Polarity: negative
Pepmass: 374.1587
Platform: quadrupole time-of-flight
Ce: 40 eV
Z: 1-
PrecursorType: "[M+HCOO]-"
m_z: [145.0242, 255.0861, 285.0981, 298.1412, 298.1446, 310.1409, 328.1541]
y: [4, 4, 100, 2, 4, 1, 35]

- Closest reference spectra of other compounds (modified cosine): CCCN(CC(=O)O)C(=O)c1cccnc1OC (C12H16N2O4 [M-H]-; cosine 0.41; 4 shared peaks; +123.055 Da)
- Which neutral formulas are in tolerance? C17H22F3NO2 (+0.7 ppm), C10H22F3N7S (-1.4 ppm), C10H25FN5O4P (-7.1 ppm); 39 CHNOPSFCl formulas within 10 ppm
- Formula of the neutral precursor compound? C17H22F3NO2
- Tentative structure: CC(C)C(NC(=O)C1CCOCC1)c1cccc(C(F)(F)F)c1
